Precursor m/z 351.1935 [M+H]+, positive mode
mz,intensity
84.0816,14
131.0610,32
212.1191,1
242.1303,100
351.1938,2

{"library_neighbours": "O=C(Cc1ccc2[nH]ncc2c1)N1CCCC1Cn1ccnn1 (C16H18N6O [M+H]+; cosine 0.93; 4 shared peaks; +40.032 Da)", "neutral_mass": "350.1855", "formula": "C19H22N6O", "precursor_ion": "C19H23N6O+", "smiles": "C1CCC(Cn2cc(C3CC3)nn2)N1C(=O)Cc1ccc2[nH]ncc2c1", "instrument": "Bruker timsTOF Pro 2", "collision_energy": "stepped 20/40/60 eV", "ccs": "176.6"}
